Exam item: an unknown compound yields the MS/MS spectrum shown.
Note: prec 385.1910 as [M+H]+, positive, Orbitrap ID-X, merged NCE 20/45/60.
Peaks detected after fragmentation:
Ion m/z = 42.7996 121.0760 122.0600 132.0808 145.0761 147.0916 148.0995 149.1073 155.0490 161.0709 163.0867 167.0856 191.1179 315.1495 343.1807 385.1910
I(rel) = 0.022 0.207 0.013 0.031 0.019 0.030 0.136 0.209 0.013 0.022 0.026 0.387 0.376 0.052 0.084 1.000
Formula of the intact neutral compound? C25H24N2O2
Proposed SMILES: CC(=O)N1CCCc2cc(NC(=O)Cc3ccc(-c4ccccc4)cc3)ccc21
